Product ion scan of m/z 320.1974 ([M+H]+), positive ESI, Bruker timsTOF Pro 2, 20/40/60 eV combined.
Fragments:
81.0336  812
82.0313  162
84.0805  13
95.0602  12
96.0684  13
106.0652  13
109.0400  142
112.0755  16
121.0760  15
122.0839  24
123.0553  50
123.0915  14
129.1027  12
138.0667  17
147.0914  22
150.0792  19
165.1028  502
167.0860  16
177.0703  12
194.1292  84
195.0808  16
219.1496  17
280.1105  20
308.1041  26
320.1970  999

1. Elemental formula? C17H25N3O3
2. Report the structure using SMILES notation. COCCN(Cc1ccco1)C(=O)c1cn(C)nc1C(C)(C)C
